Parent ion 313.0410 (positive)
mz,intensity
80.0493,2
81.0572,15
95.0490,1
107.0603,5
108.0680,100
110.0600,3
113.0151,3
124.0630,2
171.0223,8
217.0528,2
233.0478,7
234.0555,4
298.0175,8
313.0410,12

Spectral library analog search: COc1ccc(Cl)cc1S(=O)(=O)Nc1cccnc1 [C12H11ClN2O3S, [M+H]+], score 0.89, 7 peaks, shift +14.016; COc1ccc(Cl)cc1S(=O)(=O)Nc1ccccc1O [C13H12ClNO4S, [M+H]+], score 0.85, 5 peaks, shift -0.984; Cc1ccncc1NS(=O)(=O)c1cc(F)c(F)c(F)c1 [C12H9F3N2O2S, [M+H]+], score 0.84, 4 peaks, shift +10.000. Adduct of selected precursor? [M+H]+. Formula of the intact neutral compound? C13H13ClN2O3S. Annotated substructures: methoxy; sulfonamide; benzene ring; pyridine; aryl chloride. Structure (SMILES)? COc1ccc(Cl)cc1S(=O)(=O)Nc1ccnc(C)c1. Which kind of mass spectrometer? Orbitrap ID-X. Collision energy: 45% (normalized).
